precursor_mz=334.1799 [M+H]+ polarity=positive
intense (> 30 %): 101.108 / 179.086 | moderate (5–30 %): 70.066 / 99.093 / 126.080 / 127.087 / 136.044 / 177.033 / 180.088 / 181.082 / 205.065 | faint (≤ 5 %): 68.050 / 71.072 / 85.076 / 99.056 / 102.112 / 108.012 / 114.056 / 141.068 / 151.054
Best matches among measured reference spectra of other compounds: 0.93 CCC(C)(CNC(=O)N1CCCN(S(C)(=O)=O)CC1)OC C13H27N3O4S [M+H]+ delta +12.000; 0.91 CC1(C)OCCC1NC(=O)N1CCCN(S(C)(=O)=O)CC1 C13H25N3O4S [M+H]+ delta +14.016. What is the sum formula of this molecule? C14H27N3O4S. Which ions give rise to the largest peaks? 126.080 C6H10N2O+, 101.108 C5H13N2+, 99.093 C5H11N2+. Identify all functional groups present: sulfonamide, urea. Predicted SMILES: CC(C)OC1CC(NC(=O)N2CCCN(S(C)(=O)=O)CC2)C1. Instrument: Bruker timsTOF Pro 2. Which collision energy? 40 eV. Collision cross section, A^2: 170.5.
